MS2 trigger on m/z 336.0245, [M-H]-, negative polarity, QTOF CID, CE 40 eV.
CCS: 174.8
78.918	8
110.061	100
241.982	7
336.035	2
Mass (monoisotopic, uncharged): 337.0314. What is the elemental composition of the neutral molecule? C15H16BrNO3. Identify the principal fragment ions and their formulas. 241.982 C9H9BrNO2-, 110.061 C6H8NO-, 78.918 Br-. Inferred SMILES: O=C(O)CC(NC(=O)C1CC=CC1)c1ccc(Br)cc1. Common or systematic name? 3-(4-bromophenyl)-3-[(cyclopent-3-en-1-yl)formamido]propanoic acid.
